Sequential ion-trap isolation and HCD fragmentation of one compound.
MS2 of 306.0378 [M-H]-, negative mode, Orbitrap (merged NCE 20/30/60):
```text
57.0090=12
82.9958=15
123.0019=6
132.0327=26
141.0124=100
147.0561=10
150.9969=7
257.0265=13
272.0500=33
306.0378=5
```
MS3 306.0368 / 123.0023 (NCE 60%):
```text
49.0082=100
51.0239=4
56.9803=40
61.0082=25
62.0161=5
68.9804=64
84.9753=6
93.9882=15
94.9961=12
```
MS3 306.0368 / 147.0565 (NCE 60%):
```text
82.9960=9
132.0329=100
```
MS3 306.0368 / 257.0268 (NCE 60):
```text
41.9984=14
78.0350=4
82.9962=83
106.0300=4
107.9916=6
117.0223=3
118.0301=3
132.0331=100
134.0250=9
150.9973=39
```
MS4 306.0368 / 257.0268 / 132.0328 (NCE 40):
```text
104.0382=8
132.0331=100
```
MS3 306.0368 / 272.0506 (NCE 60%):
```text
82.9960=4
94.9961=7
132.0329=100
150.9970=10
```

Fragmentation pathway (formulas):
C13H12N3O2S2-, minus C8H9NO2S gives C5H3N2S-
C13H12N3O2S2-, minus H2S gives C13H10N3O2S-
{"formula": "C13H13N3O2S2", "name": "1-(4-methoxyphenyl)-3-(thiophene-2-carbonylamino)thiourea", "smiles": "COc1ccc(NC(=S)NNC(=O)c2cccs2)cc1"}
